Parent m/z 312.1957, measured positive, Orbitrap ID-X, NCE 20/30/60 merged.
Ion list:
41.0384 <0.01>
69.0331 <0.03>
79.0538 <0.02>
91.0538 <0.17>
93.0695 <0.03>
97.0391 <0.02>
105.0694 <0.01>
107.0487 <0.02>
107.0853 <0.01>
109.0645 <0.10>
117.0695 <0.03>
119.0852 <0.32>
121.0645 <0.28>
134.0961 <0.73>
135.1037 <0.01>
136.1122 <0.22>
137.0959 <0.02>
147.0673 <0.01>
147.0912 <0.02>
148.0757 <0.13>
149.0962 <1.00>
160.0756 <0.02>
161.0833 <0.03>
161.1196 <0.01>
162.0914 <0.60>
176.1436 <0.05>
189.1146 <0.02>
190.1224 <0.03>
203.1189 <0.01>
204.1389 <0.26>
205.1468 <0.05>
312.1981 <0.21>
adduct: [M+H]+
formula: C20H25NO2
groups: amide; benzene ring
smiles: CCC(Oc1cccc(C)c1)C(=O)Nc1c(C)cc(C)cc1C
